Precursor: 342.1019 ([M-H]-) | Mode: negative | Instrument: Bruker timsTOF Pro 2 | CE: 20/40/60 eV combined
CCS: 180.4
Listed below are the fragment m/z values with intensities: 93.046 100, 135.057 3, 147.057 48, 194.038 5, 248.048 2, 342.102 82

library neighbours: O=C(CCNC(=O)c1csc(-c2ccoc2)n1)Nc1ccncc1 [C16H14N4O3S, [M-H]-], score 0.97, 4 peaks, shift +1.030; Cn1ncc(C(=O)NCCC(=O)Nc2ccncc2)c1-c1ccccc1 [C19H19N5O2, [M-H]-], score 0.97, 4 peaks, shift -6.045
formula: C18H18ClN3O2
smiles: O=C(CCNC(=O)C1(c2ccc(Cl)cc2)CC1)Nc1ccncc1
